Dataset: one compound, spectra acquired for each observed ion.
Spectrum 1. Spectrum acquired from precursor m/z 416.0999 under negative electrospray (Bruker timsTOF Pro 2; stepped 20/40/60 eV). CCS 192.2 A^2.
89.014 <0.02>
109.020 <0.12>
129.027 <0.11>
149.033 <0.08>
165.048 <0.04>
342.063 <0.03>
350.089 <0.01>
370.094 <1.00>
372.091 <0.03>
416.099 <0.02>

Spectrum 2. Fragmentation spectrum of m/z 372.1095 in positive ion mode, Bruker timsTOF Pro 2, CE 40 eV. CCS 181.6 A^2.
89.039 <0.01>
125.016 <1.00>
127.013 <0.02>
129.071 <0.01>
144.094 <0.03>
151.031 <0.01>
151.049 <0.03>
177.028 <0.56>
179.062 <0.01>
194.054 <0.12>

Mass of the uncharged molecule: 371.1017 from 416.0999 as [M+HCOO]-; 371.1022 from 372.1095 as [M+H]+.
formula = C17H17ClF3N3O
fragments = from the [M+HCOO]- precursor, 370.094 C17H16ClF3N3O-, 165.048 C10H10Cl-, 149.033 C5H4F3N2-, 129.027 C5H3F2N2-, 109.020 C5H2FN2-
smiles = O=C(NCC1(c2ccc(Cl)cc2)CCC1)c1cnn(CC(F)(F)F)c1
name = N-{[1-(4-chlorophenyl)cyclobutyl]methyl}-1-(2,2,2-trifluoroethyl)-1H-pyrazole-4-carboxamide
